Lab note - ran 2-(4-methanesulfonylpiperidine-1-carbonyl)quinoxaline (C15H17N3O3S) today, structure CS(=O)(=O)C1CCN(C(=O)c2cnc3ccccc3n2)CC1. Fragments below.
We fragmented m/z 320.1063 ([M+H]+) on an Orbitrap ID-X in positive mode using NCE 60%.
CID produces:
82.065,"0.028" = C5H8N+
129.044,"0.339" = C8H5N2+
130.040,"0.051"
131.060,"0.102" = C8H7N2+
147.055,"1.000"
175.050,"0.033"
